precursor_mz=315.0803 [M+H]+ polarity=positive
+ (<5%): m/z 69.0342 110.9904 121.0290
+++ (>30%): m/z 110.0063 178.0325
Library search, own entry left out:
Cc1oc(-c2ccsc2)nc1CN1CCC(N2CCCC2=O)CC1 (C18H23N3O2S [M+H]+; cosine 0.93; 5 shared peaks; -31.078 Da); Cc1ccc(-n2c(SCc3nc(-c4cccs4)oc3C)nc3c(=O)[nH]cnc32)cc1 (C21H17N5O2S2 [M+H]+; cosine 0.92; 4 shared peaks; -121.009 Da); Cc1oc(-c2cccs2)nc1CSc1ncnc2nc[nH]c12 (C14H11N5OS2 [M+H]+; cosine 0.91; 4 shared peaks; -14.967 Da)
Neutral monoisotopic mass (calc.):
314.0725
Identify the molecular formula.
C16H14N2O3S
Any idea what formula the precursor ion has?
C16H15N2O3S+
Unsaturation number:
11
Putative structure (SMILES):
Cc1oc(-c2ccsc2)nc1COc1ccc(C(N)=O)cc1
MS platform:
Bruker timsTOF Pro 2
Which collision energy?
40 eV
CCS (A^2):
171.9
